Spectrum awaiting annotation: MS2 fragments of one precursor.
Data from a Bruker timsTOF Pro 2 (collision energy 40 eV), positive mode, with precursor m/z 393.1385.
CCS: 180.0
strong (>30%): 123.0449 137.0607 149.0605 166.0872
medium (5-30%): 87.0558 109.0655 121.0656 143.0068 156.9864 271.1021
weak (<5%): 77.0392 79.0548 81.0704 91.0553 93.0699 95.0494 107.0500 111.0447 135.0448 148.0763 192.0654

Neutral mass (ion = [M+H]+): 393.1385 - 1.0073 = 392.1312 Da.
Mass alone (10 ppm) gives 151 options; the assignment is C20H22ClFN2O3, error +2.4 ppm, RDBE 10.
Fragment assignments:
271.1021 C13H17ClFN2O+, loss of C7H6O2
87.0558 C3H7N2O+, loss of C17H16ClFO2
The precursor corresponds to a C20H22ClFN2O3 species with structure c1c(F)ccc(C(C)(C)CNC(=O)N2CCOc3cc(O)ccc3C2)c1Cl.
